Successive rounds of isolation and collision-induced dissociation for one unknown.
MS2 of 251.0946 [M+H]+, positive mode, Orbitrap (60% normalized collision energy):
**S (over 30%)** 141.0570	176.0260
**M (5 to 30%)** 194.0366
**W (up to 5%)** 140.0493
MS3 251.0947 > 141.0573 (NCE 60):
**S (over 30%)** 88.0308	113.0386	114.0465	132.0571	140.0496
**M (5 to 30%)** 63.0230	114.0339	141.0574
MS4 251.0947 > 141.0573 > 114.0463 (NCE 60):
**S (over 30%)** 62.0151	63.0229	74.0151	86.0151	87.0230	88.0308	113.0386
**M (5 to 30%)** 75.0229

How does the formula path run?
C13H16ClN2O+ -(C3H9ClNO)-> C10H7N+ -(CHN)-> C9H6+
Q: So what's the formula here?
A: C13H15ClN2O
Q: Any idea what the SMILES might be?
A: CC(O)CNCc1ccc(Cl)c2cccnc12
